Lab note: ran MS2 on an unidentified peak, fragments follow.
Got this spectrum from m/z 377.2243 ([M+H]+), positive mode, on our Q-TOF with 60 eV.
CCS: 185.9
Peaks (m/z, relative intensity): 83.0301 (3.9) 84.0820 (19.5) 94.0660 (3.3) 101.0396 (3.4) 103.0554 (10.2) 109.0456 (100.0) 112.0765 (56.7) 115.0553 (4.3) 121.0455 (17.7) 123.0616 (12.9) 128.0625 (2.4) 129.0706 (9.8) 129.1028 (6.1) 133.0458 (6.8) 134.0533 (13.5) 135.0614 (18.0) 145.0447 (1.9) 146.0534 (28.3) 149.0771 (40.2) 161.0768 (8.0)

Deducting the [M+H]+ adduct from the precursor gives 377.2243 - 1.0073 = 376.2170 Da.
Exam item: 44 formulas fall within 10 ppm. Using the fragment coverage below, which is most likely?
C21H29FN2O3 +2.1 ppm, 91%
C15H30FN6O2P +4.9 ppm, 87%
C16H27F3N6O -7.5 ppm, 85%
Fragment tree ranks C21H29FN2O3 first (+2.1 ppm, RDBE 8).
Consistent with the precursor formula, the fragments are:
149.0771 C10H10F+, loss of C11H20N2O3
146.0534 C10H7F+, loss of C11H23N2O3
112.0765 C6H10NO+, loss of C15H20FNO2
109.0456 C7H6F+, loss of C14H24N2O3; fluorobenzyl
84.0820 C5H10N+, loss of C16H20FNO3; tetrahydropyridinium (piperidine type)
The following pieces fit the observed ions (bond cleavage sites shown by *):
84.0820 *C1CCN(*)CC1
The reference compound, CC(C)C(=O)N1CCC(C(=O)NC2(c3cccc(F)c3)CCOCC2)CC1, has the formula C21H29FN2O3.
